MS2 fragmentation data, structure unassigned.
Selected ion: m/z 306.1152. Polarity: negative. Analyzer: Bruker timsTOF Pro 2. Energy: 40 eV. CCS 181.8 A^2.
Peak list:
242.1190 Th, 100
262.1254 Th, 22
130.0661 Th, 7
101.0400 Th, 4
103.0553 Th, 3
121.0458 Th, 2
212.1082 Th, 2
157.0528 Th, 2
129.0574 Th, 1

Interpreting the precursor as [M-H]- gives M = 306.1152 + 1.0073, i.e. 307.1225 Da.
Accurate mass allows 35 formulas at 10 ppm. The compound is C16H18FNO4 (+1.6 ppm, 8 rings plus double bonds).
My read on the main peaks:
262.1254 C15H17FNO2-, loss of carbon dioxide (CO2)
242.1190 C15H16NO2-, loss of CHFO2
130.0661 C9H8N-, loss of C7H9FO4
103.0553 C8H7-, loss of C8H10FNO4
101.0400 C8H5-, loss of C8H12FNO4
Pretty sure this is 6-fluoro-2-(oxane-4-carbonyl)-1,2,3,4-tetrahydroisoquinoline-7-carboxylic acid, C16H18FNO4, SMILES O=C(O)c1cc2c(cc1F)CCN(C(=O)C1CCOCC1)C2.
